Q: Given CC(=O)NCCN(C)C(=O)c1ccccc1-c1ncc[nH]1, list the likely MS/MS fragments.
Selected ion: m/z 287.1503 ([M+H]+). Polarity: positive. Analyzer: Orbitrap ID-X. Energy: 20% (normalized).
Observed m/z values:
Product m/z      I(rel)         ion
    86.0598        29.9     C4H8NO+
    97.0646         6.2
   100.0755        16.4    C5H10NO+
   117.1021       100.0   C5H13N2O+
   171.0553        59.5   C10H7N2O+
   287.1508        31.7 C15H19N4O2+
